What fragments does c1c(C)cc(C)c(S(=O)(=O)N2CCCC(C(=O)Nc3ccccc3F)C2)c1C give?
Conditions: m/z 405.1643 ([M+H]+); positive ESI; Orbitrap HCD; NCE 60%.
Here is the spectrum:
intense (30-100%):
119.0851 137.0956
moderate (5-30%):
82.0647 91.0538 147.0912
faint (0-5%):
83.0725 84.0803 117.0694 183.0471 214.1589
